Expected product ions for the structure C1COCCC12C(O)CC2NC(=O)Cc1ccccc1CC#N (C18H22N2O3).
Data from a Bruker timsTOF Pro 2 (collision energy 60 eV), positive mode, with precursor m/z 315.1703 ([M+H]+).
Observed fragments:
masses = [103.055, 130.065, 77.039, 79.055, 91.055, 105.071, 93.070, 122.097, 94.066, 96.081, 107.073, 95.086, 67.055, 102.047, 97.065, 123.081]
heights = [100, 42, 36, 11, 10, 9, 7, 5, 5, 4, 3, 3, 3, 2, 2, 2]
assignment = ["C8H7+", "C9H8N+", "C6H5+", "C6H7+", "C7H7+", "C8H9+", "C7H9+", "C8H12N+", "C6H8N+", "C6H10N+", "C7H9N+", "C7H11+", "C5H7+", "C8H6+", "C6H9O+", "C8H11O+"]
